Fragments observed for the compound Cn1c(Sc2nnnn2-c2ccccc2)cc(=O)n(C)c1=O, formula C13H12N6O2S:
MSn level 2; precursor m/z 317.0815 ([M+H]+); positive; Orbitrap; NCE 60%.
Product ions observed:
++ 5-30%: [69.0444, 82.0284, 86.0056, 87.0134, 115.0081, 139.0500 [C6H7N2O2+], 145.0190, 145.0758, 171.0219 [C6H7N2O2S+], 173.0707, 230.0925]
+++ >30%: [65.0383, 117.0444, 118.0522, 127.0498 [C5H7N2O2+], 172.0300 [C6H8N2O2S+]]
